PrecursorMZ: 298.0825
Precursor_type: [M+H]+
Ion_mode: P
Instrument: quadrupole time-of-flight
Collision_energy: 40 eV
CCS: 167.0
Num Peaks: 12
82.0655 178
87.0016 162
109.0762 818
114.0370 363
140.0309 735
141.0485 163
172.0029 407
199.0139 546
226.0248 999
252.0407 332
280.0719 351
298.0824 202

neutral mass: 297.0747
fragments: 280.0719 C13H12F2N3S+; 226.0248 C9H6F2N3S+; 199.0139 C8H5F2N2S+
formula: C13H13F2N3OS
rdbe: 8
name: 1-[3-(3,5-difluorophenyl)-1,2,4-thiadiazol-5-yl]piperidin-4-ol
smiles: c1(-c2nsc(N3CCC(O)CC3)n2)cc(F)cc(F)c1
